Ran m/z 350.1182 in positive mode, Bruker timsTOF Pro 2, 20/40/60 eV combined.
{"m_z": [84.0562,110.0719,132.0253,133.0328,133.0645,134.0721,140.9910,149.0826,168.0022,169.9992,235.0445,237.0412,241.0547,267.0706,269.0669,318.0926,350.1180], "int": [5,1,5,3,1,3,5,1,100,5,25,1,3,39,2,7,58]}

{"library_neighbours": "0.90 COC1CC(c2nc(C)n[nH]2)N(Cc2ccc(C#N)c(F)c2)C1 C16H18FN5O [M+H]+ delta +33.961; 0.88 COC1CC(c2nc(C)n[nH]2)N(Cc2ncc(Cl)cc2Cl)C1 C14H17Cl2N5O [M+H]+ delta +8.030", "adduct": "[M+H]+", "formula": "C16H17ClFN5O", "fragments": "267.0706 C13H13ClFN2O+, 235.0445 C12H9ClFN2+, 168.0022 C8H4ClFN+", "groups": "methoxy, tertiary amine, nitrile, benzene ring, pyrrolidine, aryl fluoride, aryl chloride", "smiles": "COC1CC(c2nc(C)n[nH]2)N(Cc2ccc(F)c(C#N)c2Cl)C1"}
